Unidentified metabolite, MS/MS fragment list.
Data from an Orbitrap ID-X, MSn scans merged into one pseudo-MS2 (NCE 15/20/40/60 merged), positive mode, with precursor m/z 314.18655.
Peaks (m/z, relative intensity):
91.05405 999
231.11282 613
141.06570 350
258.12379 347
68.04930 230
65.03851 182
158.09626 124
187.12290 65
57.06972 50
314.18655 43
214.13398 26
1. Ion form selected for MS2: [M+H]+
2. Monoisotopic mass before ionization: 313.1790
3. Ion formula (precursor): C18H24N3O2+
4. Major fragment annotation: 258.12379 C14H16N3O2+; 231.11282 C13H15N2O2+; 91.05405 C7H7+
5. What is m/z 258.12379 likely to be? C14H16N3O2+
6. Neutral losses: C4H8 (butene) to 258.12379
7. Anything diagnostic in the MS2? 91.05405 = benzyl/tropylium, 57.06972 = butyl cation
8. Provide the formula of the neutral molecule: C18H23N3O2
9. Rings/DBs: 9
10. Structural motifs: tertiary amine, nitrile, carbamate, benzene ring, piperazine, pyrrolidine
11. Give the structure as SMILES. CC(C)(C)OC(=O)N1CC2CC1C(C#N)N2Cc1ccccc1
